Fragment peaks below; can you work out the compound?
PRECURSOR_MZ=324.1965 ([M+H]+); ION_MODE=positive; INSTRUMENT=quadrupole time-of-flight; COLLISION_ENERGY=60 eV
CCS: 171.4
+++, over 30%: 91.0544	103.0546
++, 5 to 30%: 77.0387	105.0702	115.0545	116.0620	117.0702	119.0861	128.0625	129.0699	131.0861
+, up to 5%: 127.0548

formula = C21H25NO2
smiles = Cc1cccc(CCNC(=O)C2(c3ccccc3)CCOCC2)c1
